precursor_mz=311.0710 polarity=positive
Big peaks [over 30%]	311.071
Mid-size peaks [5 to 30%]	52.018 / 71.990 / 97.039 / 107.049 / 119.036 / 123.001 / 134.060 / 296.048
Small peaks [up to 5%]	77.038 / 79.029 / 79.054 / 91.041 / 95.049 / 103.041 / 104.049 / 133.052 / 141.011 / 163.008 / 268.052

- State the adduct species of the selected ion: [M+H]+
- Formula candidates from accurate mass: C14H10N6OS (+0.1 ppm), C8H17F2O8P (+2.6 ppm), C9H10F4N6S (+4.3 ppm); 36 CHNOPSFCl formulas within 5 ppm
- Which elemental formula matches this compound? C14H10N6OS
- Assign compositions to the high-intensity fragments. 296.048 C13H8N6OS+; 107.049 C7H7O+; 79.029 C4H3N2+
- Top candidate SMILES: O(C)c1ccccc1-c1nnc2sc(-c3cnccn3)nn12
- MS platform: Orbitrap ID-X, MSn scans merged into one pseudo-MS2
- Which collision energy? stepped or merged NCE 20/40/45/60
